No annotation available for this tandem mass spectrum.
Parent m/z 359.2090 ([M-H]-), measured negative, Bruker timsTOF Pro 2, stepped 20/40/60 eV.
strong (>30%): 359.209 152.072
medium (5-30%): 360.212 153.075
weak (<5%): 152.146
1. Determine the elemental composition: C19H28N4O3
2. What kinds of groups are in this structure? amide; imide; pyrazole
3. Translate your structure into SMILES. Cn1nc(C(C)(C)C)cc1NC(=O)CCN1C(=O)C2CCCCC2C1=O
